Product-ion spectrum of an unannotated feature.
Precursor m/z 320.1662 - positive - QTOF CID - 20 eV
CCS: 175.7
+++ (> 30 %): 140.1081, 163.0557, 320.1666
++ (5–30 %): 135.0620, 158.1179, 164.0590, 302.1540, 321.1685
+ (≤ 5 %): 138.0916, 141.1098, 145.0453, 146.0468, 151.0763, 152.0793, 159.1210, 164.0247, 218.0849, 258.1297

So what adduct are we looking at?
[M+H]+
State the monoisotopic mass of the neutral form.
319.1584
Precursor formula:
C18H23FNO3+
Peak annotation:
302.1540 C18H21FNO2+, 163.0557 C10H8FO+, 158.1179 C8H16NO2+, 140.1081 C8H14NO+, 135.0620 C9H8F+
Formula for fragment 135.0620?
C9H8F+
Which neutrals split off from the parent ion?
H2O (water) to 302.1540
Which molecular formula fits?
C18H22FNO3
Ring/double-bond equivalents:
8
Can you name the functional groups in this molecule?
carboxylic acid, amide, benzene ring, piperidine, aryl fluoride
Resolved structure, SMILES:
Fc1cccc(C2CC2C(=O)N2CCCC(CCC(=O)O)C2)c1
